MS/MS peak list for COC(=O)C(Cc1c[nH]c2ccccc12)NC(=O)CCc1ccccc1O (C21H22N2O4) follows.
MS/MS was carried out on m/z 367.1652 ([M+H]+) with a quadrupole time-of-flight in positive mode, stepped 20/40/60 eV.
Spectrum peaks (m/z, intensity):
S [> 30 %]: m/z 107.050 [C7H7O+] 159.092 [C10H11N2+] 160.076 [C10H10NO+] 202.087 [C12H12NO2+] 219.113 [C12H15N2O2+]
M [5–30 %]: m/z 121.066 [C8H9O+] 132.082 [C9H10N+] 170.061 [C11H8NO+]
CCS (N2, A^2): 182.1
